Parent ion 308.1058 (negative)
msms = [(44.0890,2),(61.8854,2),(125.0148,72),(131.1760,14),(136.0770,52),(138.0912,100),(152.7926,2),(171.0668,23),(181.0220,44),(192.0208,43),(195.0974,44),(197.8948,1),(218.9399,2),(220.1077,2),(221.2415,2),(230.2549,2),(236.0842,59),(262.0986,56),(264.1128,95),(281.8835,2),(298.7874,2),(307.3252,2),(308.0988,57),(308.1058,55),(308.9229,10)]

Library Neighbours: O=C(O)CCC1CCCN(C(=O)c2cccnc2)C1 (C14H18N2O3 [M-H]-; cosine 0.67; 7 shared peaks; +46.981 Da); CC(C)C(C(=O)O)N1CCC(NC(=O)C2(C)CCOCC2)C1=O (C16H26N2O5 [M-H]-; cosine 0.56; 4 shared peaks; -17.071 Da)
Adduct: [M-H]-
Neutral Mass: 309.1132
Candidate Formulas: C16H20ClNO3 (-0.3 ppm), C9H16F5N3O3 (+6.1 ppm), C14H16F5NO (-6.9 ppm); 39 CHNOPSFCl formulas within 10 ppm
Formula: C16H20ClNO3
Fragments: 264.1128 C15H19ClNO-; 262.0986 C15H17ClNO-; 236.0842 C13H15ClNO-; 192.0208 C10H7ClNO-; 171.0668 C11H9NO-; 138.0912 C8H12NO-; 136.0770 C8H10NO-; 125.0148 C7H6Cl-
Smiles: Cc1cc(Cl)cc(C(=O)N2CCCC(CCC(=O)O)C2)c1
Instrument: Bruker timsTOF Pro 2
Collision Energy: 40 eV
Ccs: 174.1
